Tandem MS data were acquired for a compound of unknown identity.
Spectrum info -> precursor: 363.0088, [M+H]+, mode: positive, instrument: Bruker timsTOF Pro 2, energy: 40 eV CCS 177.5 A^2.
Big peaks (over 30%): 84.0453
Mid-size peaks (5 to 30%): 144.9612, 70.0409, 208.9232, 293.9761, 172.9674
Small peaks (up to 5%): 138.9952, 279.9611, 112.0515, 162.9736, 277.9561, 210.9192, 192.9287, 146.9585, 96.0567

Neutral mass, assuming [M+H]+: 363.0088 - 1.0073 = 362.0015 Da.
Of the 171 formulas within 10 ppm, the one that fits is C12H12Cl2N4O3S (+2.2 ppm, RDBE 8).
Key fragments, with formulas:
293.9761 C10H10Cl2NO3S+, loss of C2H3N3
208.9232 C6H3Cl2O2S+, loss of C6H10N4O
144.9612 C6H3Cl2+, loss of C6H10N4O3S
84.0453 C4H6NO+, loss of C8H7Cl2N3O2S
70.0409 C2H4N3+, loss of C10H9Cl2NO3S
Substructure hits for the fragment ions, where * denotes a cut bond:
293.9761 *C1COCCN1S(=O)(=O)c1cc(Cl)cc(Cl)c1
208.9232 *S(=O)(=O)c1cc(Cl)cc(Cl)c1
144.9612 *c1cc(Cl)cc(Cl)c1
84.0453 *C1COCCN1*
The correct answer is 4-(3,5-dichlorobenzenesulfonyl)-3-(1H-1,2,4-triazol-3-yl)morpholine, C12H12Cl2N4O3S, SMILES O=S(=O)(c1cc(Cl)cc(Cl)c1)N1CCOCC1c1nc[nH]n1.
